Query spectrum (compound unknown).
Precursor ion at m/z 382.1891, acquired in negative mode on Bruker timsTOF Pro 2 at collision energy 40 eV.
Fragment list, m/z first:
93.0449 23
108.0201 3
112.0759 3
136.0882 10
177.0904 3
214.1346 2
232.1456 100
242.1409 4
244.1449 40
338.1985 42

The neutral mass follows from [M-H]- as 382.1891 + 1.0073 = 383.1964 Da.
53 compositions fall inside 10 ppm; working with C20H25N5O3 (+1.7 ppm; RDBE 11).
Product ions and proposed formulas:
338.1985 C19H24N5O-, loss of carbon dioxide (CO2)
244.1449 C14H18N3O-, loss of C6H6N2O2
232.1456 C13H18N3O-, loss of C7H6N2O2
136.0882 C7H10N3-, loss of C13H14N2O3
93.0449 C5H5N2-, loss of C15H19N3O3
Verdict: O=C(O)c1cccc(N2CCCC(c3n[nH]cc3NC(=O)C3CCCC3)C2)n1 (formula C20H25N5O3).
